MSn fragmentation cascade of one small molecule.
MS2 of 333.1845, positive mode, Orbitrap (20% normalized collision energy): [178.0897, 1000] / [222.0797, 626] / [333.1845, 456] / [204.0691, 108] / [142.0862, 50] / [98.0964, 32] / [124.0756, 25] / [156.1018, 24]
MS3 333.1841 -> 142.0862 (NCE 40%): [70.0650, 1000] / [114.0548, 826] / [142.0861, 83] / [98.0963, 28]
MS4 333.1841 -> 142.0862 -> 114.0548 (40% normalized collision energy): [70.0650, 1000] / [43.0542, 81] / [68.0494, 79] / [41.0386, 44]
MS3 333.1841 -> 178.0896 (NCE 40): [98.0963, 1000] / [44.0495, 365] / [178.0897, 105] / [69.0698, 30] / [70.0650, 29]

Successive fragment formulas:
C15H29N2O4S+ -(C8H17NO2S)-> C7H12NO2+ -(C2H4)-> C5H8NO2+
C15H29N2O4S+ -(C8H13NO2)-> C7H16NO2S+
Question: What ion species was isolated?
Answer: [M+H]+
Question: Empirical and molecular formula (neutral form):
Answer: C15H28N2O4S
Question: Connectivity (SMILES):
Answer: CS(=O)(=O)C1CCCN(C(=O)NCCC2CCOCC2)CC1
